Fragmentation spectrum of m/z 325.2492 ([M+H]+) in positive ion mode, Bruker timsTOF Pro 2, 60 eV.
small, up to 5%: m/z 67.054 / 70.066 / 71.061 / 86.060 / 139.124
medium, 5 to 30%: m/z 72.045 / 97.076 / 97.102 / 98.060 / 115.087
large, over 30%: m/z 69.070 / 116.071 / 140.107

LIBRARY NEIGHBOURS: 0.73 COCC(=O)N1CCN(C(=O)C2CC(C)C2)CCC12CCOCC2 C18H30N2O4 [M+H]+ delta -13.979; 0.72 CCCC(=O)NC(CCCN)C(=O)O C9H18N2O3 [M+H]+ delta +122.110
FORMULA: C18H32N2O3
FRAGMENTS: 140.107 C8H14NO+, 116.071 C5H10NO2+, 69.070 C5H9+
RDBE: 4
GROUPS: amide
NAME: N-[2-(cyclopentylformamido)ethyl]-2-[(3-methylcyclohexyl)oxy]propanamide
SMILES: CC1CCCC(OC(C)C(=O)NCCNC(=O)C2CCCC2)C1
